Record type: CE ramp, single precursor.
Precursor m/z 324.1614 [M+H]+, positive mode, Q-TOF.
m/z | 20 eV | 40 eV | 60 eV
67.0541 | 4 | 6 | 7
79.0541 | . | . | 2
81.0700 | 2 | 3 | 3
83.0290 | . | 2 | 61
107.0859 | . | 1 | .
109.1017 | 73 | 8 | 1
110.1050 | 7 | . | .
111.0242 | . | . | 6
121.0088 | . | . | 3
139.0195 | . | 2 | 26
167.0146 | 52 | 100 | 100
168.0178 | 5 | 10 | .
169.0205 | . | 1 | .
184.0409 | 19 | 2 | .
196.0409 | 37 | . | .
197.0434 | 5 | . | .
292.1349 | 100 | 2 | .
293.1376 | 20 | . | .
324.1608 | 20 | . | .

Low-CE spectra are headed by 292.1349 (C16H19FNO3+); high-CE spectra are headed by 167.0146 (C8H4FO3+).
Question: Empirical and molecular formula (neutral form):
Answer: C17H22FNO4
Question: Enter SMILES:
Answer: CCCC1(COC)CCCN1C(=O)c1ccc(C(=O)O)cc1F
Question: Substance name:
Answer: 3-fluoro-4-[2-(methoxymethyl)-2-propylpyrrolidine-1-carbonyl]benzoic acid
